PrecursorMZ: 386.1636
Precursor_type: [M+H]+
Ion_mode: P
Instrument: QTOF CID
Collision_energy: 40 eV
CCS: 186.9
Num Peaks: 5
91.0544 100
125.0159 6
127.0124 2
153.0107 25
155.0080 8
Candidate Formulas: C21H24ClN3O2 (+1.6 ppm), C12H28N5O5PS (+3.8 ppm), C15H31NO6S2 (-7.7 ppm), C14H23N7O4S (+8.0 ppm), C14H29FN3O4PS (-9.7 ppm); 83 CHNOPSFCl formulas within 10 ppm
Formula: C21H24ClN3O2
Smiles: Cc1ccc(Cl)cc1C(=O)N1CCN(C(=O)N(C)Cc2ccccc2)CC1
